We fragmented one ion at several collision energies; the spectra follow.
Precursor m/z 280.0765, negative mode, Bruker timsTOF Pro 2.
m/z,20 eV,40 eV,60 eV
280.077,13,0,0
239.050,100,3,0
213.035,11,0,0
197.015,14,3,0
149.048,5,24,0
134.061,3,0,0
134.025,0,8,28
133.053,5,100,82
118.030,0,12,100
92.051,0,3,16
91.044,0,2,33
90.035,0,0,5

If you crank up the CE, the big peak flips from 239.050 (C10H11N2O3S-) to 118.030 (C7H4NO-).
1. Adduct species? [M-H]-
2. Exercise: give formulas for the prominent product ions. 239.050 C10H11N2O3S-, 213.035 C8H9N2O3S-, 197.015 C8H7NO3S-, 133.053 C8H7NO-, 118.030 C7H4NO-, 92.051 C6H6N-, 91.044 C6H5N-
3. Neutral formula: C12H15N3O3S
4. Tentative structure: CC(=O)Nc1ccc(S(=O)(=O)NC(C)CC#N)cc1
